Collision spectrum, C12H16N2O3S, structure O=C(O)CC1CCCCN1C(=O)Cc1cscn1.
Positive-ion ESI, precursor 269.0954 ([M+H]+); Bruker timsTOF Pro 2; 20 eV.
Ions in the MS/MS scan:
84.0813 = 19; 98.0064 = 11; 126.0010 = 3; 126.0916 = 5; 144.0117 = 9; 144.1023 = 35; 209.0747 = 100; 251.0852 = 35; 269.0956 = 47
CCS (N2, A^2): 157.5
